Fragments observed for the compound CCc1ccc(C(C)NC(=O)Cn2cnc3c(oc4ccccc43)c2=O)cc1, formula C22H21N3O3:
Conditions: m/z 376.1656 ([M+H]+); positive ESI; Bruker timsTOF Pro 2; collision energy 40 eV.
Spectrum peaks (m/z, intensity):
s above 30% of base peak: m/z 187.051 [C10H7N2O2+]; 133.102 [C10H13+]; 105.070 [C8H9+]
m 5-30%: m/z 244.072 [C12H10N3O3+]; 199.051 [C11H7N2O2+]
w below 5%: m/z 160.040; 119.086 [C9H11+]; 91.055 [C7H7+]; 227.046 [C12H7N2O3+]; 376.165 [C22H22N3O3+]
